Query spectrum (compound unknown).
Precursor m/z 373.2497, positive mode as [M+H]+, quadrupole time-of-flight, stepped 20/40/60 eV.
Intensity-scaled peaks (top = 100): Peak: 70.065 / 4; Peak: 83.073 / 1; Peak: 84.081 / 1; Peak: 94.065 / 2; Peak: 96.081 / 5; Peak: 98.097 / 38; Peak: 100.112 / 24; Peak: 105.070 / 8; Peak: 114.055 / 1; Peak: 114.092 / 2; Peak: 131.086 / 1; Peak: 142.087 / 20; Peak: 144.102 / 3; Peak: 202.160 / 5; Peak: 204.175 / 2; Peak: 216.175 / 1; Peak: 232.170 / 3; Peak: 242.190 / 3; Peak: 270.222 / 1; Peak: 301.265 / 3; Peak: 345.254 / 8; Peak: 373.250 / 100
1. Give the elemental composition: C22H32N2O3
2. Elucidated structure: Cc1ccc(CCC2CCN(C3CCCCN(CC(=O)O)C3=O)CC2)cc1
